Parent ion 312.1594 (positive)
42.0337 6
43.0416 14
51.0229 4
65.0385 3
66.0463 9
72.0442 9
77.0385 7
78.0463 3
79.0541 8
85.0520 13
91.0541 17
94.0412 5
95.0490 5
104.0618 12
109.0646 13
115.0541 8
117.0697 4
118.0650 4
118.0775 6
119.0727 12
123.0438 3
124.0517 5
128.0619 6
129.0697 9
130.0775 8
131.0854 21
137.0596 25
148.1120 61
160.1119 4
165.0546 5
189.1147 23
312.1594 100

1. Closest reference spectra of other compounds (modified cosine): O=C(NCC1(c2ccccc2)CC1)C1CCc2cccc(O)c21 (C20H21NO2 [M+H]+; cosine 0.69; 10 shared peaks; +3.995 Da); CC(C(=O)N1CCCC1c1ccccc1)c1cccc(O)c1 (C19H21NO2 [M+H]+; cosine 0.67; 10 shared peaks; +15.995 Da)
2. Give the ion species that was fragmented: [M+H]+
3. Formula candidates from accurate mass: C19H21NO3 (-0.1 ppm), C14H24F3NOS (-3.0 ppm), C13H22N5O2P (+3.3 ppm), C14H21F4NO2 (+4.1 ppm); 16 CHNOPSFCl formulas within 5 ppm
4. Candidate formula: C19H21NO3
5. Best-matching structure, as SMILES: COc1ccc(OCC(=O)N2CCC(c3ccccc3)C2)cc1
6. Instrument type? Orbitrap ID-X, MSn scans merged into one pseudo-MS2
7. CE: NCE 20/30/40/60 merged
